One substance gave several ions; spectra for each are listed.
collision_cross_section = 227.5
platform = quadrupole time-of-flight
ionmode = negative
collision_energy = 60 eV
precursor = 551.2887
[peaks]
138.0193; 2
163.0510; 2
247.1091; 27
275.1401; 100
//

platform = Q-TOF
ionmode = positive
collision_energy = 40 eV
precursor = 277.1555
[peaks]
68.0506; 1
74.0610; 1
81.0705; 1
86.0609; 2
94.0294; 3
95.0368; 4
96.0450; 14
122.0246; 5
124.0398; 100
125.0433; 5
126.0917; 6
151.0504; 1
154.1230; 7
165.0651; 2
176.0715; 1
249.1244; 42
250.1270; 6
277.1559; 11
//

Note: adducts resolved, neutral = 276.1480 from 551.2887 as [2M-H]-, 276.1482 from 277.1555 as [M+H]+.
Question: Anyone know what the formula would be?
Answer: C15H20N2O3
Question: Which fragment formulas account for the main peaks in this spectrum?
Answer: from the [2M-H]- precursor, 275.1401 C15H19N2O3-; 247.1091 C13H15N2O3-
Question: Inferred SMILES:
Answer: O=C(c1cncc(O)c1)N1CCOCC(C2CCC2)C1
